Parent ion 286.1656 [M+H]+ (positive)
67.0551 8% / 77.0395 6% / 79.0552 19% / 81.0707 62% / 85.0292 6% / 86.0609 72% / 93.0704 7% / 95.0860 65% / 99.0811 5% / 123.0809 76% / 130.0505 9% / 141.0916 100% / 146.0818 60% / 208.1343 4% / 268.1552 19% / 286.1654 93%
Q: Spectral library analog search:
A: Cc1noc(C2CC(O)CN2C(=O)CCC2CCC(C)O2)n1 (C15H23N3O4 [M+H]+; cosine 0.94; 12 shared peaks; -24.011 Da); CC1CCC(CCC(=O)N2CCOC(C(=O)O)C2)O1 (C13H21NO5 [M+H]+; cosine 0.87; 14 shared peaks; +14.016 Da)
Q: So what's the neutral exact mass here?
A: 285.1576
Q: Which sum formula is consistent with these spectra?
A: C14H23NO5
Q: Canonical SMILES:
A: C(=O)(O)CC1COCCN1C(=O)CCC1CCC(C)O1
Q: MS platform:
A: Bruker timsTOF Pro 2
Q: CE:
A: stepped 20/40/60 eV
Q: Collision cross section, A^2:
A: 163.6
